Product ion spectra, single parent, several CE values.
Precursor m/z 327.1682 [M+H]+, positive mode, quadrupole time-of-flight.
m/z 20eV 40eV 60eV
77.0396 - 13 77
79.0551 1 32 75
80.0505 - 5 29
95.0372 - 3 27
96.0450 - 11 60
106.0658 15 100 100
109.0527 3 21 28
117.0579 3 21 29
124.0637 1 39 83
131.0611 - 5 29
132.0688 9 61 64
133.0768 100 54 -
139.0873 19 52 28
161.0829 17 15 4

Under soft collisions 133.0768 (C8H9N2+) leads; under hard collisions 106.0658 (C7H8N+) leads.
1. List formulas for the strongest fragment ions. 139.0873 C7H11N2O+, 133.0768 C8H9N2+, 132.0688 C8H8N2+, 131.0611 C8H7N2+, 117.0579 C8H7N+, 106.0658 C7H8N+, 96.0450 C5H6NO+, 80.0505 C5H6N+
2. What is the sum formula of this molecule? C15H18N8O
3. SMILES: CN(C)c1ncccc1OC1CCN(c2ccc3nnnn3n2)C1
